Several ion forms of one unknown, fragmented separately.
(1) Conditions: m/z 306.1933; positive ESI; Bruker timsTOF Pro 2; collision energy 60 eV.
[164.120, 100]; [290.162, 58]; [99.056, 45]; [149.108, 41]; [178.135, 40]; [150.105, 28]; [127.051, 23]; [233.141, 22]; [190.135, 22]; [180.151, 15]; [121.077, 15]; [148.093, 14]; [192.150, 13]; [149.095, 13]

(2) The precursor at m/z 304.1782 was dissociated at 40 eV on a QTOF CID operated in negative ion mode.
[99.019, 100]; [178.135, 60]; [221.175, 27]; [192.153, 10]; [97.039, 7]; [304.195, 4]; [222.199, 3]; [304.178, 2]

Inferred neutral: 305.1860 from 306.1933 as [M+H]+; 305.1855 from 304.1782 as [M-H]-
Formula: C15H23N5O2
Fragments: from the [M-H]- precursor, 221.175 C12H21N4-; 178.135 C10H16N3-; 99.019 C3H3N2O2-; 97.039 C4H5N2O-
Smiles: C(CN1C(=O)CNC1=O)Nc1cc(C(C)C)nc(C(C)C)n1
